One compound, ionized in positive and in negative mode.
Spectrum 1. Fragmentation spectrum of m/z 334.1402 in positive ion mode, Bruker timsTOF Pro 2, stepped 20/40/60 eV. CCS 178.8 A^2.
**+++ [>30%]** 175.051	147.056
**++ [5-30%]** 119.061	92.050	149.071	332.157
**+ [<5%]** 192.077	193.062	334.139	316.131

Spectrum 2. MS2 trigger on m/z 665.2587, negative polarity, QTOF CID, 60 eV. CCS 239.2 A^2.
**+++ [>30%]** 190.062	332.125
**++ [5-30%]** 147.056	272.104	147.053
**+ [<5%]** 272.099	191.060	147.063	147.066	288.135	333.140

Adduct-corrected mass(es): 333.1329 from 334.1402 as [M+H]+, 333.1330 from 665.2587 as [2M-H]-.
1. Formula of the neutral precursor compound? C16H19N3O5
2. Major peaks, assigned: from the [2M-H]- precursor, 332.125 C16H18N3O5-; 272.104 C14H14N3O3-; 190.062 C9H8N3O2-; 147.056 C8H7N2O-
3. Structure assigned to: 2-[4-(3-methyl-2-oxo-2,3-dihydro-1H-1,3-benzodiazole-5-amido)oxan-4-yl]acetic acid
4. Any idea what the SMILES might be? Cn1c(=O)[nH]c2ccc(C(=O)NC3(CC(=O)O)CCOCC3)cc21
